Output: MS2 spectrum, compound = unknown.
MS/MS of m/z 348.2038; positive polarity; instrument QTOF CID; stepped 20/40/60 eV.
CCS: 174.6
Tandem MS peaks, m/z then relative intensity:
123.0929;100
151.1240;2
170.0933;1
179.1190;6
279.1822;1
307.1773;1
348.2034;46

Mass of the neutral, [M+H]+ basis: 348.2038 - 1.0073 = 347.1965 Da
Candidates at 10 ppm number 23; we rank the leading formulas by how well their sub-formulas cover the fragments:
C17H25N5O3 +2.3 ppm, 100%
C15H30N3O4P -2.5 ppm, 100%
C15H27F2N5S +2.9 ppm, 100%
Parsimony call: C17H25N5O3 (+2.3 ppm, RDBE 8) beats C15H30N3O4P, which covers the fragments equally but needs more heteroatom kinds.
Diagnostic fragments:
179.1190 C10H15N2O+, loss of C7H11N3O2
123.0929 C7H11N2+, loss of C10H15N3O3
Final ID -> Cc1noc(COC2CN(C(=O)C(C)Cc3c(C)nn(C)c3C)C2)n1 | C17H25N5O3
